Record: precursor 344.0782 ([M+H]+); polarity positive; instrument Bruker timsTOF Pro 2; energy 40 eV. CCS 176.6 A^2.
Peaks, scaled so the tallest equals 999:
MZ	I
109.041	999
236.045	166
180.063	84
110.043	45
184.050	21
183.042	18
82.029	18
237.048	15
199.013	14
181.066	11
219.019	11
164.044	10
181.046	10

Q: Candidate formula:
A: C15H13ClF3N3O
Q: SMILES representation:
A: Cc1[nH]ncc1C(=O)NC1(c2cc(C(F)(F)F)ccc2Cl)CC1
Q: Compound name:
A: N-{1-[2-chloro-5-(trifluoromethyl)phenyl]cyclopropyl}-5-methyl-1H-pyrazole-4-carboxamide
